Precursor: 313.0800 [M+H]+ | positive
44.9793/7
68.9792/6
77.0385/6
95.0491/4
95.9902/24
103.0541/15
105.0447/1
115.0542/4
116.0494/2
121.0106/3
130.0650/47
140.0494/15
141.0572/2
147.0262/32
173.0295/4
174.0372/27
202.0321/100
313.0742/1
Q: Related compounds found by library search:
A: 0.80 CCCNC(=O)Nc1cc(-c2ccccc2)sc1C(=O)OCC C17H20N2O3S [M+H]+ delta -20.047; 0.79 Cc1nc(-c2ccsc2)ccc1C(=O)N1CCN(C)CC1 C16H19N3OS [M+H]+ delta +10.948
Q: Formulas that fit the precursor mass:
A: C16H15ClF2O2 (-0.4 ppm), C17H13FN2OS (-1.7 ppm), C11H21ClN2O2S2 (-1.8 ppm), C12H8N8O3 (+2.5 ppm), C9H15ClF2N6S (-2.6 ppm); 35 CHNOPSFCl formulas within 5 ppm
Q: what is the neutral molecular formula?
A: C17H13FN2OS
Q: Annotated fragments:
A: 202.0321 C11H8NOS+, 174.0372 C10H8NS+, 95.9902 C4H2NS+
Q: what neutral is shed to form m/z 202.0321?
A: C6H6FN
Q: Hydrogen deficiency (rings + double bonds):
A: 12
Q: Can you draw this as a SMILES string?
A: Nc1sc(-c2ccccc2)cc1C(=O)Nc1ccc(F)cc1
Q: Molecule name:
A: 2-amino-N-(4-fluorophenyl)-5-phenylthiophene-3-carboxamide
Q: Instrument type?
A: Orbitrap ID-X, MSn scans merged into one pseudo-MS2
Q: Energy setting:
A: merged NCE 15/20/40/60
